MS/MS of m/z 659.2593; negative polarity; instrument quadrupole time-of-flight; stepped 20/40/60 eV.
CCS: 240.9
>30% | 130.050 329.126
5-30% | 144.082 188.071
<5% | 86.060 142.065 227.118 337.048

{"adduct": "[2M-H]-", "formula": "C16H18N4O4", "fragments": "329.126 C16H17N4O4-, 130.050 C5H8NO3-, 86.060 C4H8NO-", "groups": "carboxylic acid; amide; benzene ring; morpholine", "smiles": "Cc1c(CC(=O)N2CCOCC2C(=O)O)nnn1-c1ccccc1"}
